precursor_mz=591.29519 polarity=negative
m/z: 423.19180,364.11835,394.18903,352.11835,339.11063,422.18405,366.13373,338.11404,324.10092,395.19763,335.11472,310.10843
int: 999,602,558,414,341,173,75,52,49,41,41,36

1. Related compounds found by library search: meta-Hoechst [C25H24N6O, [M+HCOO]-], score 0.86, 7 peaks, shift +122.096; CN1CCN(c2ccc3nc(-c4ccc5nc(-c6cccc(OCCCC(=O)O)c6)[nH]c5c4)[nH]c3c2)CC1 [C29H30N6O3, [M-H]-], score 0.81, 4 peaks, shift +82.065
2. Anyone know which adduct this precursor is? [M-H]-
3. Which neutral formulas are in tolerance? C32H36N10O2 (+0.3 ppm), C30H45ClN4O6 (-0.5 ppm), C23H51Cl2N6O5P (-1.8 ppm), C27H52Cl2F2N2O3S (-3.2 ppm), C26H53ClO10S (-3.9 ppm); 202 CHNOPSFCl formulas within 5 ppm
4. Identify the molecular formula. C32H36N10O2
5. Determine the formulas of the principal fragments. 423.19180 C25H23N6O-, 395.19763 C24H23N6-, 310.10843 C19H12N5-
6. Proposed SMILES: C(CCNC(=O)CCCOc1cccc(-c2nc3ccc(-c4nc5ccc(N6CCN(C)CC6)cc5[nH]4)cc3[nH]2)c1)N=[N+]=[N-]
7. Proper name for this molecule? Targapremir-210
8. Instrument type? Orbitrap ID-X
9. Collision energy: NCE 60
